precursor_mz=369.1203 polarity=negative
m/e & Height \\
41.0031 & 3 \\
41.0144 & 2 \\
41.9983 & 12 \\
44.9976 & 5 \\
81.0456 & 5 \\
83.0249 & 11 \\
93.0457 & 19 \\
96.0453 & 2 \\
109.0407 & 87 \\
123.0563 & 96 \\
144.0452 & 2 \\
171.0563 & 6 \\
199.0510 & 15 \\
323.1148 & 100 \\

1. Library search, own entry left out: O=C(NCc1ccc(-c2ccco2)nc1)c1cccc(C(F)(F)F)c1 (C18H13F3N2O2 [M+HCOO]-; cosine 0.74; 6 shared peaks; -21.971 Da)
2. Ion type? [M+HCOO]-
3. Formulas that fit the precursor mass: C17H16N4O3 (-0.4 ppm), C14H20ClF3N2O (+1.5 ppm), C10H16N10OS (-2.6 ppm); 26 CHNOPSFCl formulas within 5 ppm
4. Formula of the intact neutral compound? C17H16N4O3
5. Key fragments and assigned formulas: 323.1148 C17H15N4O3-; 199.0510 C11H7N2O2-; 171.0563 C10H7N2O-; 123.0563 C6H7N2O-; 109.0407 C5H5N2O-; 93.0457 C5H5N2-; 81.0456 C4H5N2-; 41.9983 CNO-
6. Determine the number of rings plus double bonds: 12
7. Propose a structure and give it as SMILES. Cc1cc(=O)n(CC(=O)NCc2ccc(-c3ccoc3)nc2)cn1
8. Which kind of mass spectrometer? Orbitrap ID-X, MSn scans merged into one pseudo-MS2
9. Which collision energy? NCE 15/20/40/60 merged
